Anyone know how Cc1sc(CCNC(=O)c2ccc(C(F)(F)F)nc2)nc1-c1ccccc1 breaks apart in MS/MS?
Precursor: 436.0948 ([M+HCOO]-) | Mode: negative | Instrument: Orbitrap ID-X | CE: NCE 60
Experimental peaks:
m/z (Th) | abundance
41.998 | 1.00
44.998 | 0.21
68.996 | 0.09
76.019 | 0.05
85.012 | 0.12
110.007 | 0.04
146.023 | 0.74
171.018 | 0.04
186.039 | 0.21
188.054 | 0.67
189.029 | 0.04
190.013 | 0.04
